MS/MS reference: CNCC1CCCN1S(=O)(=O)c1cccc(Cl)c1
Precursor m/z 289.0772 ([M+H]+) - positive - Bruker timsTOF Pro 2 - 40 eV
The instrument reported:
70.0651 / 5
75.0229 / 4
82.0652 / 6
83.0726 / 3
96.0809 / 5
98.0967 / 7
110.9998 / 100
139.0063 / 5
174.9621 / 25
258.0358 / 3
